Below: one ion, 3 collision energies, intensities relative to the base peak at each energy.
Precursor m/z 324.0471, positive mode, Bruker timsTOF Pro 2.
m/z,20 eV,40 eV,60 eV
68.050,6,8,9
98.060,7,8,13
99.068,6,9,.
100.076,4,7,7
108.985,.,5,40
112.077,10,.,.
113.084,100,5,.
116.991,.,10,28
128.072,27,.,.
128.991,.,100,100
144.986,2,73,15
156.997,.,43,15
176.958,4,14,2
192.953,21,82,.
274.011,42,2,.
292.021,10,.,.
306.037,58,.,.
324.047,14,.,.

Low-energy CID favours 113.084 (C6H11NO+), whereas high-energy CID favours 128.991 (C6H3ClF+).
ADDUCT	[M+H]+
FRAGMENTS	306.037 C12H14ClFNO3S+, 292.021 C11H12ClFNO3S+, 274.011 C11H10ClFNO2S+, 192.953 C6H3ClFO2S+, 176.958 C6H3ClFOS+, 128.991 C6H3ClF+, 128.072 C6H10NO2+, 113.084 C6H11NO+
FORMULA	C12H15ClFNO4S
SMILES	COC1CC(CO)N(S(=O)(=O)c2ccc(F)cc2Cl)C1
